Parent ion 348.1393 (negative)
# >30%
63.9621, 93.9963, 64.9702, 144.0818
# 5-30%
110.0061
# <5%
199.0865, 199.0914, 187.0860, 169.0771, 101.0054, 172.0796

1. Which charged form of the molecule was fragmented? [M-H]-
2. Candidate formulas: C17H23N3O3S (+1.6 ppm), C14H24FN3O4S (-1.7 ppm), C10H17F6N7 (+4.6 ppm), C12H21F2N7OS (-8.8 ppm); 62 CHNOPSFCl formulas within 10 ppm
3. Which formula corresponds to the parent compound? C17H23N3O3S
4. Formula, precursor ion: C17H22N3O3S-
5. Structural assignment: CNS(=O)(=O)C1CCN(C(=O)c2cc3c(C)cc(C)cc3[nH]2)CC1
6. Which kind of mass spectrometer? Bruker timsTOF Pro 2
7. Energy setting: 60 eV
8. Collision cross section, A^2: 184.4
